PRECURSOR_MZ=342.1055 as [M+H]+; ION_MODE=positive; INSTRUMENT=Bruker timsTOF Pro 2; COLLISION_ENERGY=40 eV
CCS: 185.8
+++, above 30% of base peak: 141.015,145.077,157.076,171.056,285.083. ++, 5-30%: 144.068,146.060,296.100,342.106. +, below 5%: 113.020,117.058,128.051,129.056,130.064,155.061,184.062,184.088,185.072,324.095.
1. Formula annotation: C18H13F2N3O2
2. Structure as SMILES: O=C(CNC(=O)c1ccc(F)c(F)c1)Nc1ccc2ncccc2c1
